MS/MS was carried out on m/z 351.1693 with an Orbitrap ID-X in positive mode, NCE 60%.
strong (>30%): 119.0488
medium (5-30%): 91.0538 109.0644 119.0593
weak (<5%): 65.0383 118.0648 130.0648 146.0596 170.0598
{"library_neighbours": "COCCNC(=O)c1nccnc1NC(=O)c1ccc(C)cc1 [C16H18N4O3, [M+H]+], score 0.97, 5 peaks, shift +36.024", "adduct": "[M+H]+", "neutral_mass": "350.1630", "candidate_formulas": "C18H26ClF3O (-1.2 ppm), C11H20F2N8O3 (-1.8 ppm), C21H22N2O3 (-2.9 ppm); 27 CHNOPSFCl formulas within 5 ppm", "formula": "C21H22N2O3", "diagnostic_ions": "130.0648 = indolylmethyl (quinolinium)", "class": "Benzenoids > Benzene and substituted derivatives > Benzoic acids and derivatives", "smiles": "CCOC(=O)C(Cc1c[nH]c2ccccc12)NC(=O)c1ccc(C)cc1", "name": "ethyl 3-indol-3-yl-2-[(4-methylphenyl)carbonylamino]propanoate"}
